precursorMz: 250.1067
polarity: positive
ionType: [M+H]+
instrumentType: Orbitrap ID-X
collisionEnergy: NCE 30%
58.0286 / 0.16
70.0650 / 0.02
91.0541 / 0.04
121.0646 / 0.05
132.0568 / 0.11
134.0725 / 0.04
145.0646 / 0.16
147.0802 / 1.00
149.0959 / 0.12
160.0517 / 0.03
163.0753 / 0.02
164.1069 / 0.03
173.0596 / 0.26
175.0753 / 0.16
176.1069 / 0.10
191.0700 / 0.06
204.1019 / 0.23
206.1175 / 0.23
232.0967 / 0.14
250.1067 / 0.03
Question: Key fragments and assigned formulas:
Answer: 206.1175 C12H16NO2+; 204.1019 C12H14NO2+; 173.0596 C11H9O2+; 147.0802 C10H11O+; 145.0646 C10H9O+
Question: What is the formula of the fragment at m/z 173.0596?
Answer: C11H9O2+
Question: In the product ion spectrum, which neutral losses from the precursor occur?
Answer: CO2 (carbon dioxide) to 206.1175, CH2O2 (formic acid (or H2O + CO)) to 204.1019
Question: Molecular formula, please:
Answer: C13H15NO4
Question: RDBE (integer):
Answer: 7
Question: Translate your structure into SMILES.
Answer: C1C(=O)N(C)C(c2ccc(OC)cc2)C1C(=O)O
